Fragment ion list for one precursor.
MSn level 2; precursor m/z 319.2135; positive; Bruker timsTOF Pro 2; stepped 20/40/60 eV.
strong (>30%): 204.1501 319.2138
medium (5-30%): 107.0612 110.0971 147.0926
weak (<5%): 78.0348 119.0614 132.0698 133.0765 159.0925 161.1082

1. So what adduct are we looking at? [M+H]+
2. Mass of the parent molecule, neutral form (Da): 318.2056
3. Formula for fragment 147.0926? C9H11N2+
4. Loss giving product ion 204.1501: C5H9NO2
5. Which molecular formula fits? C17H26N4O2
6. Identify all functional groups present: amide; tertiary amine; aniline nitrogen; pyridine; morpholine; pyrrolidine
7. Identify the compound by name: 1-(morpholin-4-yl)-2-(3-{[(pyridin-2-yl)amino]methyl}pyrrolidin-1-yl)propan-1-one
8. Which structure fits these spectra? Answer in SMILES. C1CN(C(=O)C(C)N2CCC(CNc3ccccn3)C2)CCO1
